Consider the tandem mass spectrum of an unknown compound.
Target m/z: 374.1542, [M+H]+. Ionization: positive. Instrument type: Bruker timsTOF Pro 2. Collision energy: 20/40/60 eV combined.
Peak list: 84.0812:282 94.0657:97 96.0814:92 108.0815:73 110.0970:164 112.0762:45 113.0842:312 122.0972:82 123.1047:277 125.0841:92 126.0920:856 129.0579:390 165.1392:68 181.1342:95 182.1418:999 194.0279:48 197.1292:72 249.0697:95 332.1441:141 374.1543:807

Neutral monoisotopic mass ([M+H]+): 374.1542 - 1.0073 = 373.1469 Da
Taking C19H23N3O3S from the 84 candidates at 10 ppm (+2.4 ppm error, RDBE 10).
So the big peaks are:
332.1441 C17H22N3O2S+, loss of ketene (C2H2O)
182.1418 C10H18N2O+, loss of C9H6NO2S
129.0579 C9H7N+, loss of C10H17N2O3S
126.0920 C7H12NO+, loss of C12H12N2O2S
123.1047 C8H13N+, loss of C11H11N2O3S
113.0842 C6H11NO+, loss of C13H13N2O2S
110.0970 C7H12N+, loss of C12H12N2O3S
94.0657 C6H8N+, loss of C13H16N2O3S
84.0812 C5H10N+, loss of C14H14N2O3S
Fragments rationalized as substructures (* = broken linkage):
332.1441 *N(CC1CCCN1S(=O)(=O)c1cccc2cnccc12)C1CC1
182.1418 *N1CCCC1CN(C(C)=O)C1CC1
129.0579 *c1cccc2cnccc12
126.0920 *C(*)CN(C(C)=O)C1CC1
Hence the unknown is N1(S(=O)(=O)c2cccc3cnccc23)CCCC1CN(C(C)=O)C1CC1, corresponding to C19H23N3O3S.
